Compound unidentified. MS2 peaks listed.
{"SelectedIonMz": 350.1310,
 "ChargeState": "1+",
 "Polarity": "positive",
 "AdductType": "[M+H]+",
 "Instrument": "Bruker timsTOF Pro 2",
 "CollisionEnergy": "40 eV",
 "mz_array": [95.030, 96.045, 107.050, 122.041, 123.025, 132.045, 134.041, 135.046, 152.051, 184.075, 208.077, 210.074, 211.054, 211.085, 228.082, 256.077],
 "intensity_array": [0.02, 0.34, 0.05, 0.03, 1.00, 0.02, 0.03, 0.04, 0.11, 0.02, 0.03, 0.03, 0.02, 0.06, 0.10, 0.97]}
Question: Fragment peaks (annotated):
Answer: 256.077 C15H11FNO2+, 228.082 C14H11FNO+, 152.051 C8H7FNO+, 123.025 C7H4FO+, 122.041 C7H5FN+
Question: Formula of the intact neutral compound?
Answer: C20H16FN3O2
Question: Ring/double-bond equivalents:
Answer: 14
Question: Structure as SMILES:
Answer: O=C(Nc1ccncc1)c1cccc(CNC(=O)c2ccccc2F)c1
